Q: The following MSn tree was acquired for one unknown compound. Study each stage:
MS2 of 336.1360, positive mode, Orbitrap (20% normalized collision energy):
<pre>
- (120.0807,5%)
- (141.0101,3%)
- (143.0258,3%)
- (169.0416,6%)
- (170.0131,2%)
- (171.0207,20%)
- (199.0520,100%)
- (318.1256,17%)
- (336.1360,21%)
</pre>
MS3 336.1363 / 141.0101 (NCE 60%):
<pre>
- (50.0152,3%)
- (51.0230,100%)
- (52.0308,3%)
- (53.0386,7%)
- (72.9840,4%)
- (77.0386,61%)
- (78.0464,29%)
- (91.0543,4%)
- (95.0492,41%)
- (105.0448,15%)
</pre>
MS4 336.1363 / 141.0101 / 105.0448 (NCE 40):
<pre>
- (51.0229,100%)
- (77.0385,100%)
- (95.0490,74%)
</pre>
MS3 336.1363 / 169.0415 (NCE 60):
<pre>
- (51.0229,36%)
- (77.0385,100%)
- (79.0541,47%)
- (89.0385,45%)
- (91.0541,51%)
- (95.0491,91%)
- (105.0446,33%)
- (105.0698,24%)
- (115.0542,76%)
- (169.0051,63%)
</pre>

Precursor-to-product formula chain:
C18H23ClNO3+, minus C11H17NO2 gives C7H6ClO+
C18H23ClNO3+, minus C9H13NO2 gives C9H10ClO+
The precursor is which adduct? [M+H]+
Assigned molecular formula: C18H22ClNO3
Elucidated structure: CCOc1c(CNCC(O)c2ccccc2)cc(Cl)cc1OC
